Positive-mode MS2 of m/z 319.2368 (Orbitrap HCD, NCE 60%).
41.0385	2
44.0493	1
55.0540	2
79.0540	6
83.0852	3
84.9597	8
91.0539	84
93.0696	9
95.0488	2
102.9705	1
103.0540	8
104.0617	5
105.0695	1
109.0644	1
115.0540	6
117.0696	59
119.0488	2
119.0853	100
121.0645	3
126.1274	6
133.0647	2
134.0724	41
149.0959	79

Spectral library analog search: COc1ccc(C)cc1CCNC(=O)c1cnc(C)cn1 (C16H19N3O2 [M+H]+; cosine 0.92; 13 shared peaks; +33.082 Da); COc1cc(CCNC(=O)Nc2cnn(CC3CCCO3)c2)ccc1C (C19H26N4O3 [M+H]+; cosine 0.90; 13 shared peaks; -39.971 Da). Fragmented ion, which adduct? [M+H]+. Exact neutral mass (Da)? 318.2307. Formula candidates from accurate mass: C12H27FN8O (+1.1 ppm), C14H31ClN6 (-1.1 ppm), C19H30N2O2 (-3.8 ppm), C15H26N8 (+4.7 ppm); 5 CHNOPSFCl formulas within 5 ppm. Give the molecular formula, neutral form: C19H30N2O2. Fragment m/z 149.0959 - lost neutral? C9H18N2O. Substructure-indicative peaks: 91.0539 = benzyl/tropylium. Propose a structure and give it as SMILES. COc1ccc(C)cc1C(C)NC(=O)C(N)CC1CCCCC1.
